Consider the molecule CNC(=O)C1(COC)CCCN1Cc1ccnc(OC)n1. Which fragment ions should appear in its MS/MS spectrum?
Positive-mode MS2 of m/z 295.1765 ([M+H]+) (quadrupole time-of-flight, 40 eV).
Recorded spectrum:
[80.050 = 17 (C5H6N+) / 82.066 = 6 (C5H8N+) / 83.074 = 6 (C5H9N+) / 94.066 = 8 (C6H8N+) / 96.081 = 5 (C6H10N+) / 98.061 = 100 (C5H8NO+) / 111.056 = 7 (C5H7N2O+) / 112.076 = 14 (C6H10NO+) / 113.084 = 83 / 124.064 = 18 (C6H8N2O+) / 125.071 = 16 (C6H9N2O+) / 126.092 = 11 (C7H12NO+) / 161.072 = 6 (C9H9N2O+) / 163.083 = 6 / 176.084 = 8 (C9H10N3O+) / 189.091 = 11 / 204.114 = 69 (C11H14N3O+) / 206.129 = 7 (C11H16N3O+) / 232.109 = 8 (C12H14N3O2+) / 236.140 = 30 (C12H18N3O2+)]
